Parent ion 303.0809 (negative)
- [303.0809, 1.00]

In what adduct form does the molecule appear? [M-H]-
Which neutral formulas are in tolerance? C15H16N2O3S (0.0 ppm), C23H12O (-2.1 ppm), C11H19ClF2O5 (-2.4 ppm); 29 CHNOPSFCl formulas within 5 ppm
Elemental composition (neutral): C15H16N2O3S
Report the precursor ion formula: C15H15N2O3S-
Instrument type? Orbitrap ID-X
Which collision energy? NCE 20
